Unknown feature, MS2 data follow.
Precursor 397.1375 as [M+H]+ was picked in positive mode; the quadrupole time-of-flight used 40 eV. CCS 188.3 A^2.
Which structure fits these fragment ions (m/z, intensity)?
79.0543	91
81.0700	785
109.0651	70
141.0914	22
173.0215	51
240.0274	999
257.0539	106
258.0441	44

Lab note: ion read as [M+H]+, so M = 397.1375 - 1.0073 = 396.1302 Da.
169 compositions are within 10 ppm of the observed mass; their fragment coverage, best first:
C10H22ClN10O3P -0.1 ppm, 100%
C19H19F3N2O4 +1.3 ppm, 100%
C16H20F4N2O5 -1.5 ppm, 100%
C15H21N6O5P -2.2 ppm, 100%
Explained-intensity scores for C19H19F3N2O4 and C16H20F4N2O5 are indistinguishable; the molecular formula is C19H19F3N2O4 (+1.3 ppm, RDBE 10).
Peak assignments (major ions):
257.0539 C11H8F3N2O2+, loss of C8H12O2
240.0274 C11H5F3NO2+, loss of C8H15NO2
109.0651 C7H9O+, loss of C12H11F3N2O3
81.0700 C6H9+, loss of C13H11F3N2O4
79.0543 C6H7+, loss of C13H13F3N2O4
It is methyl 4-{5-[2-(trifluoromethyl)phenyl]-1,2-oxazole-3-amido}cyclohexane-1-carboxylate, C19H19F3N2O4; SMILES string COC(=O)C1CCC(NC(=O)c2cc(-c3ccccc3C(F)(F)F)on2)CC1.
Note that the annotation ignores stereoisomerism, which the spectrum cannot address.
